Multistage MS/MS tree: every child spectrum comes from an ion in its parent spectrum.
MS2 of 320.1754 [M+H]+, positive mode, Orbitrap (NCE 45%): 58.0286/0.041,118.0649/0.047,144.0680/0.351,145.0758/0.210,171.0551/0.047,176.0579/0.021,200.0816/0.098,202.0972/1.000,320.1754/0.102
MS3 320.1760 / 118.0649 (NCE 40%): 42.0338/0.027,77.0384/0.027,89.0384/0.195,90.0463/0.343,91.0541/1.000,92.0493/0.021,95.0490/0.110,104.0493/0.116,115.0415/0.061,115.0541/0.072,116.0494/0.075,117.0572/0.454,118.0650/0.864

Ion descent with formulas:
C20H22N3O+, minus C12H14N2O gives C8H8N+
FORMULA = C20H21N3O
SMILES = Cc1ccc(C(C)N(C)C(=O)c2ccc(-n3ccnc3)cc2)cc1
